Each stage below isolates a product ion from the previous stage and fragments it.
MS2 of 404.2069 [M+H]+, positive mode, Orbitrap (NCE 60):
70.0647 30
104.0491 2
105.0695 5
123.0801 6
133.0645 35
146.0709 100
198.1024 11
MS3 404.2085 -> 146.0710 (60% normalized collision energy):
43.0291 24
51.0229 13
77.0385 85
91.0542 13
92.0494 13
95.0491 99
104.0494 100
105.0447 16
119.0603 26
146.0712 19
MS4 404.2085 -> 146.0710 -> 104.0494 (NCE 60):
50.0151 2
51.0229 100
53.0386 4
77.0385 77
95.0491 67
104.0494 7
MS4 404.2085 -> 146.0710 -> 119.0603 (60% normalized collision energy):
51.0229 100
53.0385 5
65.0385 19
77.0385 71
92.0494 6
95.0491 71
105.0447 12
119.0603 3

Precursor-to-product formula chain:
C23H26N5O2+ -(C15H18N2O2)-> C8H8N3+ -(CH2N2)-> C7H6N+
C23H26N5O2+ -(C15H18N2O2)-> C8H8N3+ -(CHN)-> C7H7N2+
{"formula": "C23H25N5O2", "smiles": "Cc1cc(C)cc(C(=O)NCC(=O)N2CCCC2c2nc(-c3ccccc3)n[nH]2)c1", "name": "3,5-dimethyl-N-{2-oxo-2-[2-(3-phenyl-1H-1,2,4-triazol-5-yl)pyrrolidin-1-yl]ethyl}benzamide"}
